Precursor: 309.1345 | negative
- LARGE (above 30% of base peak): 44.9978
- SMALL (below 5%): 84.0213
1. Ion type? [M+HCOO]-
2. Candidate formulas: C15H20O4 (+0.5 ppm), C10H21ClN4O2 (+3.8 ppm), C9H21N4O3P (+4.4 ppm), C16H16N4 (-4.5 ppm); 8 CHNOPSFCl formulas within 5 ppm
3. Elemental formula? C15H20O4
4. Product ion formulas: 44.9978 CHO2-
5. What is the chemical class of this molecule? Prenol lipids / Terpene lactones
6. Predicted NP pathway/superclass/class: Terpenoids / Sesquiterpenoids
7. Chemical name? (6Z,10E)-4-hydroxy-6-(hydroxymethyl)-10-methyl-3-methylidene-3a,4,5,8,9,11a-hexahydrocyclodeca[b]furan-2-one
8. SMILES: C=C1C(=O)OC2C=C(C)CCC=C(CO)CC(O)C12
9. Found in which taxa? Viguiera linearis, Viguiera hypargyrea and 15 more
10. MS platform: Orbitrap ID-X
11. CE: 60% (normalized)
